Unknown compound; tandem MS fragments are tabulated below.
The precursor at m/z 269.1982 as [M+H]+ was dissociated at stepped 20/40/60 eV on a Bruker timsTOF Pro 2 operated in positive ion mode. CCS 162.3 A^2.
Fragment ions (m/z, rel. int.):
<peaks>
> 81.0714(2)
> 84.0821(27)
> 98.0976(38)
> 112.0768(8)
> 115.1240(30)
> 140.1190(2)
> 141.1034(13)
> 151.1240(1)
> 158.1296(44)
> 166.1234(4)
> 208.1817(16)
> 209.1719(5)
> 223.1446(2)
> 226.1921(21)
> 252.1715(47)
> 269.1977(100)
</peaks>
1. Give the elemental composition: C13H24N4O2
2. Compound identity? {[1-(piperidine-3-carbonyl)piperidin-2-yl]methyl}urea
3. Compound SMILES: O=C(C1CCCNC1)N1CCCCC1CNC(N)=O
